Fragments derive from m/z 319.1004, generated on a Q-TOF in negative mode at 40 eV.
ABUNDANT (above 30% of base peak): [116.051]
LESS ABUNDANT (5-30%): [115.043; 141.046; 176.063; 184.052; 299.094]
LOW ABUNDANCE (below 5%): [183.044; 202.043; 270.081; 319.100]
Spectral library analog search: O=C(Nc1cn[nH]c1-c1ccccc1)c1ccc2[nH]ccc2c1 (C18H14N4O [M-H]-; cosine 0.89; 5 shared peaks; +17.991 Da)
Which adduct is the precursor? [M-H]-
State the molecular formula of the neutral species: C18H13FN4O
Q: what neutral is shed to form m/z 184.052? C8H6FN
Which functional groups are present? amide, benzene ring, indole, pyrazole, aryl fluoride
Canonical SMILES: O=C(Nc1c[nH]nc1-c1ccccc1F)c1ccc2[nH]ccc2c1
Known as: N-[3-(2-fluorophenyl)-1H-pyrazol-4-yl]-1H-indole-5-carboxamide
